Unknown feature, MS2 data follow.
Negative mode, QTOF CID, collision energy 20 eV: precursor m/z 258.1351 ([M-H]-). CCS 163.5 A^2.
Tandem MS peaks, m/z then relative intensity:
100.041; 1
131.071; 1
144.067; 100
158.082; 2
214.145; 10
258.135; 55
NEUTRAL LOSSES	CO2 (carbon dioxide) to 214.145
FORMULA	C12H21NO5
SMILES	CC(C)(C)OCC(=O)N1CCOCC1CC(=O)O
